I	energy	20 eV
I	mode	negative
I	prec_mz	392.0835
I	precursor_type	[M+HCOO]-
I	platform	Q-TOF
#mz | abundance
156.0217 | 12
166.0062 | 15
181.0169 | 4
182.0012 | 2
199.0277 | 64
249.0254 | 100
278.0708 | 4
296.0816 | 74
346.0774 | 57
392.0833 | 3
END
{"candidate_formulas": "C16H20Cl2FNO2 (-0.6 ppm), C14H16ClF2N3O3 (+1.4 ppm), C9H20Cl2FN7S (-2.6 ppm), C13H19FN3O3PS (-4.6 ppm), C12H13ClF3N7 (-5.8 ppm); 84 CHNOPSFCl formulas within 10 ppm", "formula": "C14H16ClF2N3O3", "groups": "lactam, urea, benzene ring, aryl chloride", "smiles": "CN1CC(NC(=O)NCc2cc(Cl)ccc2OC(F)F)CC1=O", "name": "1-{[5-chloro-2-(difluoromethoxy)phenyl]methyl}-3-[(3S)-1-methyl-5-oxopyrrolidin-3-yl]urea"}
